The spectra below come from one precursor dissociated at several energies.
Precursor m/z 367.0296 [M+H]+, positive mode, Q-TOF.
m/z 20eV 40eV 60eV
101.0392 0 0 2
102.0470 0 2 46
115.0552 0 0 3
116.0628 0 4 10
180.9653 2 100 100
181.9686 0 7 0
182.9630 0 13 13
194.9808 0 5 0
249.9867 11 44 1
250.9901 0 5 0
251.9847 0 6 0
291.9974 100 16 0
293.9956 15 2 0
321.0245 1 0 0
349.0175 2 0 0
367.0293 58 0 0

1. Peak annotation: 291.9974 C13H11BrNO2+; 249.9867 C11H9BrNO+
2. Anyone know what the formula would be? C15H15BrN2O4
3. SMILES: Cc1nc(CCC(=O)NCC(=O)O)oc1-c1ccc(Br)cc1
4. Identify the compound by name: 2-{3-[5-(4-bromophenyl)-4-methyl-1,3-oxazol-2-yl]propanamido}acetic acid
